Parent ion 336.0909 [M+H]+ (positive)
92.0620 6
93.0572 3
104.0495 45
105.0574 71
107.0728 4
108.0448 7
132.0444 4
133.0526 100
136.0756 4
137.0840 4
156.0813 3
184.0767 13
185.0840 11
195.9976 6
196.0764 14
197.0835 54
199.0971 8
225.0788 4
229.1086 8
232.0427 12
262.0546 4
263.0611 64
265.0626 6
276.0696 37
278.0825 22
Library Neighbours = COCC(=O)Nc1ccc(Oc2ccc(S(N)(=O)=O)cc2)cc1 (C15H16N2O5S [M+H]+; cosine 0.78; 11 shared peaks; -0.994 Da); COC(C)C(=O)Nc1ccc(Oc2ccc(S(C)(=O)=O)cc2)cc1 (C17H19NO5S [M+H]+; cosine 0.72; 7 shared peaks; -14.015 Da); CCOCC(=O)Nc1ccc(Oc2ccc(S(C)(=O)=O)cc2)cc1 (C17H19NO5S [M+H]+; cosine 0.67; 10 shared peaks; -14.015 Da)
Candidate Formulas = C16H17NO5S (+2.6 ppm), C14H20ClFNO3P (-5.1 ppm), C11H15F2N5O3S (-8.2 ppm), C9H22NO8PS (+9.7 ppm); 78 CHNOPSFCl formulas within 10 ppm
Formula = C16H17NO5S
Fragments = 276.0696 C14H14NO3S+; 263.0611 C13H13NO3S+; 133.0526 C8H7NO+; 105.0574 C7H7N+; 104.0495 C7H6N+
Name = N-[4-(4-methanesulfonylphenoxy)phenyl]-2-methoxyacetamide
Smiles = COCC(=O)Nc1ccc(Oc2ccc(S(C)(=O)=O)cc2)cc1
Instrument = Bruker timsTOF Pro 2
Collision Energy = 40 eV
Ccs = 190.6
